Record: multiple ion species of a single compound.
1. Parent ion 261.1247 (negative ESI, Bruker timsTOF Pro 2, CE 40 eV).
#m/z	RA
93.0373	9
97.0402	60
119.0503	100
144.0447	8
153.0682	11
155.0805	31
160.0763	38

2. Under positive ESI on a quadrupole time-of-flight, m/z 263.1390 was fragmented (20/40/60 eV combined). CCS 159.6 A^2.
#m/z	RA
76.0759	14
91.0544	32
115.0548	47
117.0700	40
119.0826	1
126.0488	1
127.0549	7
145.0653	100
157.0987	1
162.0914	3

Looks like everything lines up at 262.1320 from 261.1247 as [M-H]-, 262.1317 from 263.1390 as [M+H]+ neutral.
formula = C14H18N2O3
fragments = from the [M-H]- precursor, 160.0763 C10H10NO-; 144.0447 C9H6NO-; 119.0503 C8H7O-; 97.0402 C4H5N2O-
smiles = CC(CO)NC(=O)NC(C)c1cc2ccccc2o1
name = 1-[1-(1-benzofuran-2-yl)ethyl]-3-(1-hydroxypropan-2-yl)urea
